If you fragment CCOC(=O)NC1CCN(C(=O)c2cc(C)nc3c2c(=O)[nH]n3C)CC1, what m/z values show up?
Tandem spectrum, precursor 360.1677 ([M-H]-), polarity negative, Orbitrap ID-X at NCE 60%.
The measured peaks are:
30-100%	41.9981 [CNO-],147.0433 [C7H5N3O-]
5-30%	162.0668 [C8H8N3O-],256.0962
